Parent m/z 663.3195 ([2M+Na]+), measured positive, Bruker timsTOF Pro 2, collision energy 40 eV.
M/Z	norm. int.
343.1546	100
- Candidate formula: C16H21FN4O2
